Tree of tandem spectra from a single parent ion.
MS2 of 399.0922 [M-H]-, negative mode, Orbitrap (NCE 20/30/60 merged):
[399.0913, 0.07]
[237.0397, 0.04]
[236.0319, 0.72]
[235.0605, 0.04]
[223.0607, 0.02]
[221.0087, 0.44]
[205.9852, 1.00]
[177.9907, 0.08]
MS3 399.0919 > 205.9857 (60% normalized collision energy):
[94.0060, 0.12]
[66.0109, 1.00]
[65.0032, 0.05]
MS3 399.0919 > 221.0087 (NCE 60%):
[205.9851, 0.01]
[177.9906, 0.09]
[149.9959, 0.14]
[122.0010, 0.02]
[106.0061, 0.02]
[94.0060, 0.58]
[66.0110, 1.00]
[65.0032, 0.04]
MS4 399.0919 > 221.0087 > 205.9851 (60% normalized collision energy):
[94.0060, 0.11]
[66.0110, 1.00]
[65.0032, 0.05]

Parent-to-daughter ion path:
C17H19O11- -(C7H14O5)-> C10H5O6- -(CH3)-> C9H2O6-
Formula: C17H20O11. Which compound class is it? Coumarin glycosides. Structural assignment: COc1c(OC2OC(CO)C(O)C(O)C2O)c(OC)c2oc(=O)ccc2c1O. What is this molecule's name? 5-Hydroxyisofraxidin 7-beta-D-Glucoside.
